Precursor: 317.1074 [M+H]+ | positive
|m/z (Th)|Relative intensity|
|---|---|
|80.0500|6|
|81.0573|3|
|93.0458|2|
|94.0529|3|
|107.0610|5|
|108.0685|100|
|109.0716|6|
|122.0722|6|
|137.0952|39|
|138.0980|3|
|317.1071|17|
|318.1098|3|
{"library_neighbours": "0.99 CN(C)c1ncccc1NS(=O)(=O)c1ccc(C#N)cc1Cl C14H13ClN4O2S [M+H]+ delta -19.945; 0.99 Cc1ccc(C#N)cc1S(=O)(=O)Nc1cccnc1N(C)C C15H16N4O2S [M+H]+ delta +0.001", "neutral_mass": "316.0994", "candidate_formulas": "C23H12N2 (+0.2 ppm), C15H16N4O2S (+2.3 ppm), C9H21ClN4O4S (+9.2 ppm); 62 CHNOPSFCl formulas within 10 ppm", "formula": "C15H16N4O2S", "fragments": "122.0722 C6H8N3+, 108.0685 C6H8N2+, 80.0500 C5H6N+", "smiles": "CN(C)c1ncccc1NS(=O)(=O)c1ccc(CC#N)cc1", "instrument": "Bruker timsTOF Pro 2", "collision_energy": "20/40/60 eV combined", "ccs": "171.9"}
